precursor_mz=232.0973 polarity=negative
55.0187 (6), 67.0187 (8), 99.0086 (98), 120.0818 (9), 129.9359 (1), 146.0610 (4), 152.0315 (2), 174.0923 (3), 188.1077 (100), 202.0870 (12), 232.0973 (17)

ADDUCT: [M-H]-
NEUTRAL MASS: 233.1052
FORMULA: C13H15NO3
NEUTRAL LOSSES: CH2O (formaldehyde) to 202.0870, CO2 (carbon dioxide) to 188.1077
RDBE: 7
SMILES: c1c(N2CC(C(=O)O)CC2=O)ccc(C)c1C
INSTRUMENT: Orbitrap ID-X
COLLISION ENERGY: NCE 30
